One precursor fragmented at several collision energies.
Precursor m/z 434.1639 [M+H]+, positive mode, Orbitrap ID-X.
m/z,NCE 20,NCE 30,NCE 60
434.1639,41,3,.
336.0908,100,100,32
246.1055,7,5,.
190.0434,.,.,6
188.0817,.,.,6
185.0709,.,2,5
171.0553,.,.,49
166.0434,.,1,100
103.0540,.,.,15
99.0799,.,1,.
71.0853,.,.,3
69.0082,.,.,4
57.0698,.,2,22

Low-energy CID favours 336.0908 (C17H14N5OS+), whereas high-energy CID favours 166.0434 (C7H8N3S+).
{"fragments": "336.0908 C17H14N5OS+; 171.0553 C10H7N2O+; 166.0434 C7H8N3S+; 57.0698 C4H9+", "formula": "C23H23N5O2S", "smiles": "c1(-c2ccccc2)cc(=O)nc(-n2nc(-c3cccs3)cc2NC(=O)CC(C)(C)C)[nH]1"}
